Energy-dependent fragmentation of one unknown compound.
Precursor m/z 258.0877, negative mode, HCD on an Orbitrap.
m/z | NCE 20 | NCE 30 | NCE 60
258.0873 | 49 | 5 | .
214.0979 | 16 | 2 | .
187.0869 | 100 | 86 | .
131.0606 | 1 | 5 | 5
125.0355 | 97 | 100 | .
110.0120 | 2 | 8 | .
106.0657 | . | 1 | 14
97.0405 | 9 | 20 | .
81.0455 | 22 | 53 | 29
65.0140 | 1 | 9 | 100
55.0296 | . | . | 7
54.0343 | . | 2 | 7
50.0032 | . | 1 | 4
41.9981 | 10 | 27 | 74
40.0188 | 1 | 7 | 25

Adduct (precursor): [M-H]-
Peak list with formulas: 214.0979 C12H12N3O-, 125.0355 C5H5N2O2-, 106.0657 C7H8N-, 97.0405 C4H5N2O-, 81.0455 C4H5N2-, 65.0140 C3HN2-, 41.9981 CNO-
Suggest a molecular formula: C13H13N3O3
Structure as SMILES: Cc1ccc(NC(=O)c2cc(C(=O)O)nn2C)cc1
